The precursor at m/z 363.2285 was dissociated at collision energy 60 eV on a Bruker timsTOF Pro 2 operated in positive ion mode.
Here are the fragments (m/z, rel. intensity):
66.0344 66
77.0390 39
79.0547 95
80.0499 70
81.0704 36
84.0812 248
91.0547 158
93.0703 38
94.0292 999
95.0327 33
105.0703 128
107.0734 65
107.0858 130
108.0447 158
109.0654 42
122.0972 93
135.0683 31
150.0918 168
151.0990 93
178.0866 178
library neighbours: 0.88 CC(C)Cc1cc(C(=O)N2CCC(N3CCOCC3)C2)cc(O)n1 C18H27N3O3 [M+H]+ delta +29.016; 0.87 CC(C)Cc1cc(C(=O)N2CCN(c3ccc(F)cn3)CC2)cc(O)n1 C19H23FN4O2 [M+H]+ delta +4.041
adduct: [M+H]+
neutral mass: 362.2206
formula: C20H30N2O4
fragments: 178.0866 C10H12NO2+, 150.0918 C9H12NO+, 108.0447 C6H6NO+, 107.0858 C8H11+, 105.0703 C8H9+, 94.0292 C5H4NO+, 91.0547 C7H7+, 84.0812 C5H10N+
smiles: CC(C)Cc1cc(C(=O)N2CCCC2C2COCCC2(C)O)cc(O)n1
